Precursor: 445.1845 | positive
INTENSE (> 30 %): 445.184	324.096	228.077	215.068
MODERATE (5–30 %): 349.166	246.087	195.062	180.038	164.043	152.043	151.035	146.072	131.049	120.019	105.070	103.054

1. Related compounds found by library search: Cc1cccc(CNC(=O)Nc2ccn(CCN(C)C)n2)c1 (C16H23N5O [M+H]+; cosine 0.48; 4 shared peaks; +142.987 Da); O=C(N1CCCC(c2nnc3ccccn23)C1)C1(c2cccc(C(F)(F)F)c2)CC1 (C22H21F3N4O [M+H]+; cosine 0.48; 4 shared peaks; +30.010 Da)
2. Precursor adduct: [M+H]+
3. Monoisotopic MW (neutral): 444.1773
4. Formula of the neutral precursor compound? C23H23F3N4O2
5. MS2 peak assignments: 324.096 C15H13F3N3O2+; 228.077 C12H10N3O2+; 215.068 C11H10F3O+; 131.049 C9H7O+; 120.019 C5H2N3O+
6. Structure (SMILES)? COc1ccc(C2CC(C(F)(F)F)n3ncc(C(=O)NCCc4ccccc4)c3N2)cc1
7. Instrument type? Orbitrap ID-X, MSn scans merged into one pseudo-MS2
8. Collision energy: merged NCE 20/40/45/60
